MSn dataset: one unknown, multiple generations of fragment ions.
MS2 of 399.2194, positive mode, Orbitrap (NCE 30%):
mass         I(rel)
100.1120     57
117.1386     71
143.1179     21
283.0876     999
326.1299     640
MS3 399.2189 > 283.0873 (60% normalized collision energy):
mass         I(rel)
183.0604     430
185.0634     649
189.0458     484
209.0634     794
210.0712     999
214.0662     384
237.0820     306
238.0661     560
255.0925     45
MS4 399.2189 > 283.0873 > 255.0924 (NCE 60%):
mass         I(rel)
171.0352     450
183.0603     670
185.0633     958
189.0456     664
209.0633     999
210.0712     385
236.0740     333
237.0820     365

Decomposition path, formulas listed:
C22H28FN4O2+ -(C6H16N2)-> C16H12FN2O2+ -(CO)-> C15H12FN2O+
{"adduct": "[M+H]+", "formula": "C22H27FN4O2", "class": "Indolines", "smiles": "CCN(CC)CCNC(=O)c1c(C)[nH]c(C=C2C(=O)Nc3ccc(F)cc32)c1C", "name": "Sunitinib"}
